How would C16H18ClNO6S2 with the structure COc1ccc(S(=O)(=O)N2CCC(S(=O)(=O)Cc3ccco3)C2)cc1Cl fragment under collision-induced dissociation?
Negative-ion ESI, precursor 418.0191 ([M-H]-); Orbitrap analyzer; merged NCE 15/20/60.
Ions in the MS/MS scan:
m/z:63.962; rel:4; annotation:O2S- | m/z:144.996; rel:3 | m/z:154.007; rel:4 | m/z:189.950; rel:3 | m/z:204.973; rel:25; annotation:C7H6ClO3S- | m/z:217.969; rel:45; annotation:C7H5ClNO3S- | m/z:219.984; rel:28; annotation:C7H7ClNO3S- | m/z:274.031; rel:60; annotation:C11H13ClNO3S- | m/z:337.992; rel:100; annotation:C11H13ClNO5S2- | m/z:418.018; rel:5; annotation:C16H17ClNO6S2-
